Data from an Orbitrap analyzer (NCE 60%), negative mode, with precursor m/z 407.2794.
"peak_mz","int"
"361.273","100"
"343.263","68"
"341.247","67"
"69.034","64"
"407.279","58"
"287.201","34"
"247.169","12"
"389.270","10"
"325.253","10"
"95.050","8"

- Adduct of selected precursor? [M-H]-
- Determine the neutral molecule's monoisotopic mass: 408.2876
- Note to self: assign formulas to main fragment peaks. 389.270 C24H37O4-; 361.273 C23H37O3-; 343.263 C23H35O2-; 341.247 C23H33O2-; 325.253 C23H33O-; 287.201 C19H27O2-; 247.169 C16H23O2-; 69.034 C4H5O-
- m/z 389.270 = C24H37O4-
- Detected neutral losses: H2O (water) to 389.270; CH2O2 (formic acid (or H2O + CO)) to 361.273
- Which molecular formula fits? C24H40O5
- Can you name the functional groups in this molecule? carboxylic acid; alcohol; steroid-type tetracycle
- Putative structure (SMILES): C1C(O)CCC2(C)C1CC(O)C1C2CC(O)C2(C)C(C(C)CCC(=O)O)CCC12
